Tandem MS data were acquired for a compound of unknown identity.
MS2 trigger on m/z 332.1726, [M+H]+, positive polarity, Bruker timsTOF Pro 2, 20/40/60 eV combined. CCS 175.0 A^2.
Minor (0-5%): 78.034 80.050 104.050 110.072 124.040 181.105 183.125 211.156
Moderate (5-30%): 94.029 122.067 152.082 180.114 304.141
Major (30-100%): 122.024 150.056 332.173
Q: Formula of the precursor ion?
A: C16H22N5O3+
Q: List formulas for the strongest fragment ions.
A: 304.141 C14H18N5O3+, 152.082 C7H10N3O+, 150.056 C8H8NO2+, 124.040 C6H6NO2+, 122.024 C6H4NO2+, 94.029 C5H4NO+
Q: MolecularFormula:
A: C16H21N5O3
Q: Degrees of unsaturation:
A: 9
Q: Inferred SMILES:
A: CCOc1ncccc1C(=O)N(C)CC1OCCC1c1ncn[nH]1
